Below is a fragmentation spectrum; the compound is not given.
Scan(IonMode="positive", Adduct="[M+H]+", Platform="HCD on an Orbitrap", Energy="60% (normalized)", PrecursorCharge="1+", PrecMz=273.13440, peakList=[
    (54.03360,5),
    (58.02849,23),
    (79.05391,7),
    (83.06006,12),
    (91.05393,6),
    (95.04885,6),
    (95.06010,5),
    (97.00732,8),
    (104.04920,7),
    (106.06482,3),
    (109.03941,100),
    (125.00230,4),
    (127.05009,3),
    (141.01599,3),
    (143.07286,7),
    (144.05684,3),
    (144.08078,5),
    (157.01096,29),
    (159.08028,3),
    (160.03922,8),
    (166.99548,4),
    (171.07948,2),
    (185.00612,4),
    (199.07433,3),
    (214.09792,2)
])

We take [M+H]+, so the intact neutral weighs 273.13440 - 1.0073 = 272.1271 Da.
At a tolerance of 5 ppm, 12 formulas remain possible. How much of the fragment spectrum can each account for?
C14H16N4O2 -0.7 ppm, 85%
C9H17ClN8 +2.4 ppm, 23%
C9H16F4N4O +4.0 ppm, 21%
C11H17FN4O3 -4.9 ppm, 73%
Consensus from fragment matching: C14H16N4O2 (-0.7 ppm error, RDBE 9).
Proposed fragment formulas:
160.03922 C9H6NO2+, loss of C5H11N3
109.03941 C5H5N2O+, loss of C9H12N2O
104.04920 C7H6N+, loss of C7H11N3O2
97.00732 C8H+, loss of C6H16N4O2
91.05393 C7H7+, loss of C7H10N4O2
83.06006 C4H7N2+, loss of C10H10N2O2
58.02849 C2H4NO+, loss of C12H13N3O
Here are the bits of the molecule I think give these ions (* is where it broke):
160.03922 *C(=O)Nc1cc(C(*)=O)ccc1C
109.03941 *C(=O)c1ccnn1C
104.04920 *Nc1cc(*)ccc1C
91.05393 *c1ccc(C)c(*)c1
Hence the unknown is CNC(=O)c1ccc(C)c(NC(=O)c2ccnn2C)c1, corresponding to C14H16N4O2.
Isomers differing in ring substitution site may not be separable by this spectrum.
